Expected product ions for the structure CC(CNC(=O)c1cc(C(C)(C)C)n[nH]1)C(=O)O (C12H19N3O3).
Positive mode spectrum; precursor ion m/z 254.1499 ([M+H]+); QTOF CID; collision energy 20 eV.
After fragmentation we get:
150.1031:7[C8H12N3+] 151.0870:100[C8H11N2O+] 169.0978:3 180.1136:84[C9H14N3O+] 236.1400:79[C12H18N3O2+] 254.1505:9[C12H20N3O3+]
Ion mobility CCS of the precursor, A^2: 162.2
